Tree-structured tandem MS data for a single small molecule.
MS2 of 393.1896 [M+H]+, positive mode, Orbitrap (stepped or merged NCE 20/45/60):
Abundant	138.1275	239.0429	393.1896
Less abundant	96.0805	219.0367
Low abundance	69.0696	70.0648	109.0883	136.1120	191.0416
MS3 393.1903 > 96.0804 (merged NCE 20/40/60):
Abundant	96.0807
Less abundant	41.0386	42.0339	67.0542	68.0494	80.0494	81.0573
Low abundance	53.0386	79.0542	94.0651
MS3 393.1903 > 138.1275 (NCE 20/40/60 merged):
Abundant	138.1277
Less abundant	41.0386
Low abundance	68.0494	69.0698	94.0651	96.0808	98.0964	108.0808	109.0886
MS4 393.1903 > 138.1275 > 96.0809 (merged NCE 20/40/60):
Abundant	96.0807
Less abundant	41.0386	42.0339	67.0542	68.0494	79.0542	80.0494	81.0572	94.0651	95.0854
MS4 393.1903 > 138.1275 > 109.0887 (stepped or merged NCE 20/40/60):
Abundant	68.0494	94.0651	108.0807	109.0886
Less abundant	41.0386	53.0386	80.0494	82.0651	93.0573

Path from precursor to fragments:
C20H24F3N4O+ -(C14H14F3N3O)-> C6H10N+
C20H24F3N4O+ -(C11H8F3N3O)-> C9H16N+ -(C3H6)-> C6H10N+
C20H24F3N4O+ -(C11H8F3N3O)-> C9H16N+ -(C2H5)-> C7H11N+
{"formula": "C20H23F3N4O", "smiles": "O=C(NCC1CCN(C2CC2)CC1)c1cnn(-c2ccccc2)c1C(F)(F)F"}
